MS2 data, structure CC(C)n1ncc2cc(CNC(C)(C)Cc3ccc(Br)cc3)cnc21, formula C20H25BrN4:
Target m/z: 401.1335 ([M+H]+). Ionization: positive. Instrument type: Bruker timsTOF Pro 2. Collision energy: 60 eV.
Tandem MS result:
m/e,norm. int.
132.056,1.00
105.046,0.07
174.103,0.05
168.966,0.02
CCS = 194.9
